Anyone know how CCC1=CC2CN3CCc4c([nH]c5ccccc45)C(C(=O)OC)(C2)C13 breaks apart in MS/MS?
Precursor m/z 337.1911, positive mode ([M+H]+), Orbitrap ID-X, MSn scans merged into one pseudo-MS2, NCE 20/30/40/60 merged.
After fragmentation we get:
mz_array = np.array([337.191,200.070,173.107,165.091,144.081,143.073,115.054,95.049,93.070,91.054,77.038,51.023])
intensity_array = np.array([20,10,8,6,100,14,12,8,12,9,13,6])
label = ["C21H25N2O2+","C12H10NO2+","","C10H13O2+","C10H10N+","C10H9N+","C9H7+","","C7H9+","C7H7+","C6H5+","C4H3+"]
